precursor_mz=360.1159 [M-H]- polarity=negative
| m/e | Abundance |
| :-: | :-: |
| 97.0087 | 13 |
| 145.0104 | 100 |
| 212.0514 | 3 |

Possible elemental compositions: C18H17F2N3O3 (-1.7 ppm), C15H24ClF4NS (-6.2 ppm), C14H21F2N5S2 (+7.0 ppm); 92 CHNOPSFCl formulas within 10 ppm
Based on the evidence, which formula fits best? C18H17F2N3O3
Can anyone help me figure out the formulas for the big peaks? 145.0104 C6H3F2O2-
Give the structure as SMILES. Cc1cnccc1CNC(=O)N1CC2Oc3c(F)ccc(F)c3OC2C1
MS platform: Bruker timsTOF Pro 2
Collision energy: 40 eV
CCS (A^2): 187.4
